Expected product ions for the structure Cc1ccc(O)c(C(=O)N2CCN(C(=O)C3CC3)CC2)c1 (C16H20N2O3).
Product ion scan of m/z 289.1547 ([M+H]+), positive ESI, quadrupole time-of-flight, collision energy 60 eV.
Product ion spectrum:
135.0445 45
107.0494 58
87.0921 42
79.0547 27
77.0388 100
69.0339 10
Ion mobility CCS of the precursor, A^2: 171.9
